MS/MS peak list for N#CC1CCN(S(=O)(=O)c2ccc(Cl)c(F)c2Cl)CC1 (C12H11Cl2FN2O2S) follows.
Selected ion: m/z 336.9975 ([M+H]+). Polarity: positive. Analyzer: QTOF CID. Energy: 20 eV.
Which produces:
up to 5%: 162.953, 178.948, 68.049, 82.065, 92.049, 190.956. 5 to 30%: 83.073, 173.037. over 30%: 336.998, 109.076, 226.914, 110.083.
